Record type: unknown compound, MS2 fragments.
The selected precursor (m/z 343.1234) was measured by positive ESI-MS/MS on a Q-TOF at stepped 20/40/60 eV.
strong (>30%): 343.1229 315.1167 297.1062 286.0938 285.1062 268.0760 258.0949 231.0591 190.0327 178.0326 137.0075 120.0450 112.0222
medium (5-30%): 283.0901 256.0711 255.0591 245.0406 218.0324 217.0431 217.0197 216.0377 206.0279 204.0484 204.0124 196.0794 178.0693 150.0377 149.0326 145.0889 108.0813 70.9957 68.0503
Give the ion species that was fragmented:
[M+H]+
Theoretical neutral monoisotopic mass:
342.1150
Give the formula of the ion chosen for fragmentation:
C17H19N4O2S+
Peak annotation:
217.0197 C9H5N4OS+; 178.0326 C9H8NOS+; 150.0377 C8H8NS+
m/z 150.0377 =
C8H8NS+
Neutral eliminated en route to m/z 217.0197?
C8H14O
Formula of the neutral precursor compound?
C17H18N4O2S
Which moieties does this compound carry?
phenol, benzene ring, thiazole
Proposed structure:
CCC1(Cn2cc(-c3csc(-c4ccccc4O)n3)nn2)COC1
Identify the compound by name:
2-(4-{1-[(3-ethyloxetan-3-yl)methyl]-1H-1,2,3-triazol-4-yl}-1,3-thiazol-2-yl)phenol
